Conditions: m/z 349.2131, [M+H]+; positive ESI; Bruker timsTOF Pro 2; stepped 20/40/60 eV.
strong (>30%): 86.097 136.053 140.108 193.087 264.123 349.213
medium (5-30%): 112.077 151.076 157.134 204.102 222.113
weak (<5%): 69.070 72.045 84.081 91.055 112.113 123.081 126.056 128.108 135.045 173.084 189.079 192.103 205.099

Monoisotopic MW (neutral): 348.2049
PRECURSOR_FORMULA: C19H29N2O4+
Assign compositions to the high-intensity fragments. 264.123 C14H18NO4+; 193.087 C11H13O3+; 157.134 C8H17N2O+; 151.076 C9H11O2+; 140.108 C8H14NO+; 136.053 C8H8O2+; 112.077 C6H10NO+; 86.097 C5H12N+
Formula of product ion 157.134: C8H17N2O+
Formula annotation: C19H28N2O4
What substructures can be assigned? amide, methoxy, benzene ring, piperidine
Proposed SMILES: COc1cc(C)ccc1OCCC(=O)NCCC(=O)N1CCCCC1
Molecule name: 3-(2-methoxy-4-methylphenoxy)-N-[3-oxo-3-(piperidin-1-yl)propyl]propanamide
